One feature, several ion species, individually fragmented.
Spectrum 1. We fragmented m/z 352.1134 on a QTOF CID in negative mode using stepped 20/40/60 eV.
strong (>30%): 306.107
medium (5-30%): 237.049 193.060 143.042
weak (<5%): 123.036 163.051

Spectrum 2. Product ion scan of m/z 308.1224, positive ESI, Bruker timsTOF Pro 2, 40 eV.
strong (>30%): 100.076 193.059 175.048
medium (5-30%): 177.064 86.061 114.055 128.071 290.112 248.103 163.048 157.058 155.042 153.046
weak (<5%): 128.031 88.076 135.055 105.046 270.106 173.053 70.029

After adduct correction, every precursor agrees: 307.1152 from 352.1134 as [M+HCOO]-, 307.1151 from 308.1224 as [M+H]+.
{"formula": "C12H16F3N3O3", "fragments": "from the [M+HCOO]- precursor, 306.107 C12H15F3N3O3-; 237.049 C11H7F2N2O2-; 193.060 C7H8F3N2O-; 163.051 C8H7N2O2-; 143.042 C6H5F2N2-", "name": "2-[4-(2-hydroxyethyl)-3-(trifluoromethyl)-1H-pyrazol-1-yl]-1-(morpholin-4-yl)ethan-1-one", "smiles": "O=C(Cn1cc(CCO)c(C(F)(F)F)n1)N1CCOCC1"}
